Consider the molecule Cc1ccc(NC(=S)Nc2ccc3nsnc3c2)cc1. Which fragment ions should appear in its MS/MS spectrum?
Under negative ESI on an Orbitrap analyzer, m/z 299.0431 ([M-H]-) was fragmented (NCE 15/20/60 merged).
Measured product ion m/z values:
57.9750 48
118.0401 51
123.0012 56
150.0118 999
299.0410 40
